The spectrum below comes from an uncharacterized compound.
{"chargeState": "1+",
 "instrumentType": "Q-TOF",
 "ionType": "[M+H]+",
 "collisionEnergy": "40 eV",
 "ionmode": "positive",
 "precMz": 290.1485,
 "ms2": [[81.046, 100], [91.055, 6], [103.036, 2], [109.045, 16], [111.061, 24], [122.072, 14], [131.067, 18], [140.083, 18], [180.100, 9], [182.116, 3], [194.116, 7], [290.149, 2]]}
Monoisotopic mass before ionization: 289.1402
Looking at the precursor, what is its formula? C13H19F3N3O+
m/z 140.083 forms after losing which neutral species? C7H9F3
Provide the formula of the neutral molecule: C13H18F3N3O
What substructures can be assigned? amide; pyrazole; trifluoromethyl
Structure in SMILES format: CN(C(=O)Cn1cccn1)C1CCCCC1C(F)(F)F
